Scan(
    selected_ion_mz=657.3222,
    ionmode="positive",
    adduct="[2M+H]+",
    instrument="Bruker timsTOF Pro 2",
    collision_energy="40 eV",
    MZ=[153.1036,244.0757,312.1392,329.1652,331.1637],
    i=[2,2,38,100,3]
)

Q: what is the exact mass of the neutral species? 328.1569. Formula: C14H24N4O3S. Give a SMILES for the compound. O1CCC(n2cc(S(=O)(=O)N3CCCCC3CN)cn2)CC1. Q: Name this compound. 1-(1-{[1-(oxan-4-yl)-1H-pyrazol-4-yl]sulfonyl}piperidin-2-yl)methanamine.
